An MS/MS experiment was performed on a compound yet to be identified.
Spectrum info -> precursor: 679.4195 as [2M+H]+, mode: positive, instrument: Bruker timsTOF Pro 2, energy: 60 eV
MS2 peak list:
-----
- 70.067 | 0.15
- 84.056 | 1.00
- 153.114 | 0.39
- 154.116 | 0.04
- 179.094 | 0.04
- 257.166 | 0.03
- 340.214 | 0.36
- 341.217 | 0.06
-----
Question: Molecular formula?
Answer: C19H25N5O
Question: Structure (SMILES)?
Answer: Cn1cnnc1C1CCCN1C(=O)NCCC1Cc2ccccc2C1
Question: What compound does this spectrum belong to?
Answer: N-[2-(2,3-dihydro-1H-inden-2-yl)ethyl]-2-(4-methyl-4H-1,2,4-triazol-3-yl)pyrrolidine-1-carboxamide
